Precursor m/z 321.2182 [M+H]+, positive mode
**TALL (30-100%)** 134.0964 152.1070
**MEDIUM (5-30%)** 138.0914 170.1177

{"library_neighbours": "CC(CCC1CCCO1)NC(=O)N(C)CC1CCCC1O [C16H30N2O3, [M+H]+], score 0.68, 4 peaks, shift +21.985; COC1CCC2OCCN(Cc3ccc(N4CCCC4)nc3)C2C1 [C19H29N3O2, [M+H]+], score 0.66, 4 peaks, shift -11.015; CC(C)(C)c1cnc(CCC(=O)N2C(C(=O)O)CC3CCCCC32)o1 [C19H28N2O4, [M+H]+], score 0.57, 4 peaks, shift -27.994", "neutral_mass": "320.2100", "formula": "C18H28N2O3", "rdbe": "6", "groups": "amide; alcohol; methoxy; secondary amine; benzene ring; pyrrolidine", "name": "Dap-NE", "smiles": "COC(C1CCCN1)C(C)C(=O)NC(C)C(O)c1ccccc1", "instrument": "Orbitrap ID-X", "collision_energy": "NCE 20%"}
